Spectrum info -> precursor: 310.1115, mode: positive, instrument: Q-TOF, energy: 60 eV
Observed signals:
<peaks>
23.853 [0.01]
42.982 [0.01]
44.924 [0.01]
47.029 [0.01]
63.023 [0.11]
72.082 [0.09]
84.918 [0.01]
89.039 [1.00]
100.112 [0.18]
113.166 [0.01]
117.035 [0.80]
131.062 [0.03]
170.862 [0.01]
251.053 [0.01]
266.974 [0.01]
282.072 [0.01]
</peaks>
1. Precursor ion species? [M+H]+
2. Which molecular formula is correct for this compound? C15H19NO4S
3. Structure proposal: CCCN(CCC)S(=O)(=O)c1ccc2oc(=O)ccc2c1
